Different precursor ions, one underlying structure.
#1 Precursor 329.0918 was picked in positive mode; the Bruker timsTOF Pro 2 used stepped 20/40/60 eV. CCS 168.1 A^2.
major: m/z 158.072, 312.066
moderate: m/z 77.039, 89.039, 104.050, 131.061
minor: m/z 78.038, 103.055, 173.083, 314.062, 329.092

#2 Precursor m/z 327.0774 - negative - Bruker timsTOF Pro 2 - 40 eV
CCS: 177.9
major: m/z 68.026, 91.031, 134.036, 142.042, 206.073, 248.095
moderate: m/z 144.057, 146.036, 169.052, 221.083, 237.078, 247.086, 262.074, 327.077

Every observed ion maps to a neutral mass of 328.0845 from 329.0918 as [M+H]+, 328.0847 from 327.0774 as [M-H]-.
FORMULA: C15H13ClN6O
FRAGMENTS: from the [M+H]+ precursor, 312.066 C15H11ClN5O+; 158.072 C9H8N3+; 104.050 C7H6N+; 89.039 C7H5+; 77.039 C6H5+
SMILES: C(Nc1ncc(C(N)=O)cc1Cl)c1cccc(-n2cncn2)c1
